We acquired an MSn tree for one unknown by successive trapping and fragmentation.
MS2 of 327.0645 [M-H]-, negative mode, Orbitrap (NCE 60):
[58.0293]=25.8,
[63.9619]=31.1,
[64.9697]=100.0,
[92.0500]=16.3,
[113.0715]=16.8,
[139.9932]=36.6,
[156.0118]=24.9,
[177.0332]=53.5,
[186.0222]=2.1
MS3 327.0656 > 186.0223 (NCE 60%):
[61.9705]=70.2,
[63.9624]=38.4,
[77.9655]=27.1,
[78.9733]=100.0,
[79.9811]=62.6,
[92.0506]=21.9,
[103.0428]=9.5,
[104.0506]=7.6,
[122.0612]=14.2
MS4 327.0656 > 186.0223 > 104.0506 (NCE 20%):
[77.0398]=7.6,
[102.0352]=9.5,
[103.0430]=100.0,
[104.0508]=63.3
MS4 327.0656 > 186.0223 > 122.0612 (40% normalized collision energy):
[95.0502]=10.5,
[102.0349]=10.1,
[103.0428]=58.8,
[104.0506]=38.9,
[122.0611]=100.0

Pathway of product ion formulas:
C13H15N2O6S- -(C6H7NO3)-> C7H8NO3S-
Q: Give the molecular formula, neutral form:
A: C13H16N2O6S
Q: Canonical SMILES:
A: COc1ccc(S(=O)(=O)NC2CC(=O)N(C)C2)cc1C(=O)O
